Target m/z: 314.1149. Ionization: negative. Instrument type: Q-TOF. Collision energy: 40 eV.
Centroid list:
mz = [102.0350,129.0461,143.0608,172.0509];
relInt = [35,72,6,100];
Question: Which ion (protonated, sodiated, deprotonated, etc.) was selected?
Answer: [M-H]-
Question: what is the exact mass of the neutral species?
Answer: 315.1219
Question: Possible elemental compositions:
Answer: C16H17N3O4 (+0.9 ppm), C10H23Cl2N5O2 (-2.2 ppm), C12H24F2NO2PS (-3.7 ppm), C13H24ClF2NOS (-4.3 ppm); 44 CHNOPSFCl formulas within 10 ppm
Question: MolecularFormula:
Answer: C16H17N3O4
Question: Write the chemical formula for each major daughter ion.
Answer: 172.0509 C9H6N3O-; 129.0461 C8H5N2-; 102.0350 C7H4N-
Question: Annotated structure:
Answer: O=C(O)CC1(NC(=O)c2cnc3ccccc3n2)CCOCC1
